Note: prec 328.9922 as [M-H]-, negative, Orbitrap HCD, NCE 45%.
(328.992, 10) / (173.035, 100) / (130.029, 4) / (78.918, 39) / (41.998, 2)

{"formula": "C15H11BrN2O2", "fragments": "173.035 C9H5N2O2-, 130.029 C8H4NO-, 78.918 Br-", "diagnostic_ions": "78.918 = bromide, 41.998 = cyanate", "smiles": "O=C1Cc2cc(NC(=O)c3ccc(Br)cc3)ccc2N1", "name": "4-bromo-N-(2-oxoindolin-5-yl)benzamide"}
